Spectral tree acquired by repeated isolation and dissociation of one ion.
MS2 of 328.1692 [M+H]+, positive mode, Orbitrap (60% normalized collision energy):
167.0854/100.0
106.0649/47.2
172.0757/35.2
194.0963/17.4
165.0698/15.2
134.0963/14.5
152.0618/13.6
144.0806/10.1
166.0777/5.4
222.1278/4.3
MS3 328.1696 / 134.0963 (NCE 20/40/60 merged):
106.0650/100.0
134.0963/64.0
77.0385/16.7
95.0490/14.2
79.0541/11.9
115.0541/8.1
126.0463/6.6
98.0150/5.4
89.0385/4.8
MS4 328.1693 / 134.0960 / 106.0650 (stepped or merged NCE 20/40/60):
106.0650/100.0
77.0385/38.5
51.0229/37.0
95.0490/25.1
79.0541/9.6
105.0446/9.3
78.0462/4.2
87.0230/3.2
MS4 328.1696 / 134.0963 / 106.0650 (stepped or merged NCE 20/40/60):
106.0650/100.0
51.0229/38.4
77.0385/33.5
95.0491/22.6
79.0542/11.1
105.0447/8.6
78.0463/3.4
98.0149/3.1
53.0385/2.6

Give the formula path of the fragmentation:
C23H22NO+, minus C14H10O gives C9H12N+, minus C2H4 gives C7H8N+
C23H22NO+, minus C14H10O gives C9H12N+, minus C2H4 gives C7H8N+
- Suggest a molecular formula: C23H21NO
- Proposed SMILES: O=C(C(c1ccccc1)c1ccccc1)N1CCCc2ccccc21
